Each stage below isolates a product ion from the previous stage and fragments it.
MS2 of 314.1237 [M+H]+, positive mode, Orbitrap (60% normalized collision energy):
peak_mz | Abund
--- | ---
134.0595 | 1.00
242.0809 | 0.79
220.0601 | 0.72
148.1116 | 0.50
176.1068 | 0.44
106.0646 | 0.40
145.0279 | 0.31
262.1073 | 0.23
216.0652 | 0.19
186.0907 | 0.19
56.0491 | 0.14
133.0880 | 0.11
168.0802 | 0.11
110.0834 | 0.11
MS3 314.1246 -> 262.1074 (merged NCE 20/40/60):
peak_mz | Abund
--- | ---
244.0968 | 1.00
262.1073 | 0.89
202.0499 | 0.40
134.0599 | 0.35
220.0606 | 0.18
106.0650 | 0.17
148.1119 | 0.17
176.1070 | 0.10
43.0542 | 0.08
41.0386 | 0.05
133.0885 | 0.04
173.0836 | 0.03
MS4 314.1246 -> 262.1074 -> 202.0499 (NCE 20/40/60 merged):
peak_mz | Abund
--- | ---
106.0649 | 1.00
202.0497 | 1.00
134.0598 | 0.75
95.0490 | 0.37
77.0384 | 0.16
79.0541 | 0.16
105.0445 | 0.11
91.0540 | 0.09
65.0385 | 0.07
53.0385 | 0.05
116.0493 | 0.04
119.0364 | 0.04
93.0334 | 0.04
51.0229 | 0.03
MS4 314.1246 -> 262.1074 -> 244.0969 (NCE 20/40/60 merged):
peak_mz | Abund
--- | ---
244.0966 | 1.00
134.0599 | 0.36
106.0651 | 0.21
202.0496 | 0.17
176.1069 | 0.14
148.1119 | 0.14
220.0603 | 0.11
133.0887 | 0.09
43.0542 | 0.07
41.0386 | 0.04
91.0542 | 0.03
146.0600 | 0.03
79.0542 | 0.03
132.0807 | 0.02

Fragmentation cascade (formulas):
C15H16N5O3+ -(H4O3)-> C15H12N5+
Question: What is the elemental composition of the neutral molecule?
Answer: C15H15N5O3
Question: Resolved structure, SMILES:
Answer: CC(C)c1ccc2c(c1)c(O)c(C(=O)c1nn[nH]n1)c(=O)n2C
